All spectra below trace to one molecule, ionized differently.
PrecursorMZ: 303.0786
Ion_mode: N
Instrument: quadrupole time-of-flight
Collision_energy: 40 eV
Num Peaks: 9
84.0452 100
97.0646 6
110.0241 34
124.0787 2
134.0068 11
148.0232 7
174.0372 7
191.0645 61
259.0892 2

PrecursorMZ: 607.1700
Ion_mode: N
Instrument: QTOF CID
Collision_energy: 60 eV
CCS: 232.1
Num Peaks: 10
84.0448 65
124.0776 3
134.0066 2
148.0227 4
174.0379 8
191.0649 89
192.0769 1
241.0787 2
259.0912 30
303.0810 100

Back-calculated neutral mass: 304.0859 from 303.0786 as [M-H]-; 304.0886 from 607.1700 as [2M-H]-.
1. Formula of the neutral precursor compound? C15H16N2O3S
2. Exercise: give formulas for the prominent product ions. from the [2M-H]- precursor, 303.0810 C15H15N2O3S-, 259.0912 C14H15N2OS-, 191.0649 C10H11N2S-, 148.0227 C8H6NS-, 84.0448 C4H6NO-
3. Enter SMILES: O=C(O)C1CC1C(=O)NCCCc1nc2ccccc2s1
4. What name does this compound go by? 2-{[3-(1,3-benzothiazol-2-yl)propyl]carbamoyl}cyclopropane-1-carboxylic acid
